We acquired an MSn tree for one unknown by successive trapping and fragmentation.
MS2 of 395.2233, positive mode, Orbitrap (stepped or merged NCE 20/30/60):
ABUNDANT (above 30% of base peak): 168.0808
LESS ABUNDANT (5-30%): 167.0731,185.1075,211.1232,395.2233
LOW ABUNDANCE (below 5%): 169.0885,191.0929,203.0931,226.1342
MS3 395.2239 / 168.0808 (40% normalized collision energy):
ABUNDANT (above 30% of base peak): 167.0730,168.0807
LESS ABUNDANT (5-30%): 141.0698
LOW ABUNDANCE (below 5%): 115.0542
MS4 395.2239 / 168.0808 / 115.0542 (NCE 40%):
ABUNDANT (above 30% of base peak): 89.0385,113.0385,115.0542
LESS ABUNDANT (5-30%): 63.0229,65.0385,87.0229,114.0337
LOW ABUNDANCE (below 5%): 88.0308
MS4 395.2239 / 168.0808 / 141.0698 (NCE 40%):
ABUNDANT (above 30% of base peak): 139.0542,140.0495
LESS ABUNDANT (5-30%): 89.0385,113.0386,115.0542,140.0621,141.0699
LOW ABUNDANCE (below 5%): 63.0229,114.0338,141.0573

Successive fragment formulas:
C26H27N4+, minus C14H17N3 gives C12H10N+, minus C3H3N gives C9H7+
C26H27N4+, minus C14H17N3 gives C12H10N+, minus CHN gives C11H9+
Adduct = [M+H]+
Formula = C26H26N4
Smiles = c1cccc(-c2ccc(CNCCNCc3ccc(-c4ccccn4)cc3)cc2)n1
